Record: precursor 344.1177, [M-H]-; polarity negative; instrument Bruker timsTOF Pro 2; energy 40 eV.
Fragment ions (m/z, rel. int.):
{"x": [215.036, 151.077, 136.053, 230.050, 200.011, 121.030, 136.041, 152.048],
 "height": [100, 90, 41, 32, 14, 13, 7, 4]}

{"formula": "C15H23NO6S", "groups": "carboxylic acid, methoxy, sulfonamide, benzene ring", "smiles": "COc1cc(C)c(S(=O)(=O)NC(C(=O)O)C(C)(C)C)cc1OC"}
